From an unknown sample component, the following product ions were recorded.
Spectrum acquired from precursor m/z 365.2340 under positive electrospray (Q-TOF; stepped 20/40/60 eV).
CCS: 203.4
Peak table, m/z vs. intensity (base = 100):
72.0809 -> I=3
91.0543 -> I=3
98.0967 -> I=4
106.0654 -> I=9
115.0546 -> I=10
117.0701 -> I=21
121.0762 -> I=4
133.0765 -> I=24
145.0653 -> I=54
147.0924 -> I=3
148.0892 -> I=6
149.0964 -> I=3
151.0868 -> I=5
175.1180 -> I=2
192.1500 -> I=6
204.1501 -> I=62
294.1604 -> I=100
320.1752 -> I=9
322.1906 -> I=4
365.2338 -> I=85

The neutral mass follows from [M+H]+ as 365.2340 - 1.0073 = 364.2267 Da.
Tolerance 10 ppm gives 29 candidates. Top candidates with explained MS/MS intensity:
C22H28N4O +1.1 ppm, 99%
C19H29FN4O2 -2.0 ppm, 65%
C20H33N2O2P -3.4 ppm, 64%
C15H25FN10 +5.4 ppm, 79%
C19H32N4OS -8.1 ppm, 65%
Given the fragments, C22H28N4O is the most plausible formula (+1.1 ppm; RDBE 11).
The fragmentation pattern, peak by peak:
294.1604 C18H20N3O+, loss of C4H9N
204.1501 C12H18N3+, loss of C10H11NO
145.0653 C10H9O+, loss of C12H20N4
133.0765 C8H9N2+, loss of C14H20N2O
117.0701 C9H9+, loss of C13H20N4O
Bond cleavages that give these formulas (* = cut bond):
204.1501 *Cc1ccc(N2CCN(CC)CC2)nc1
145.0653 *C(=O)c1ccc2c(c1)CCC2
117.0701 *c1ccc2c(c1)CCC2
Compound: CCN1CCN(c2ccc(CNC(=O)c3ccc4c(c3)CCC4)cn2)CC1; Formula: C22H28N4O
Caveat: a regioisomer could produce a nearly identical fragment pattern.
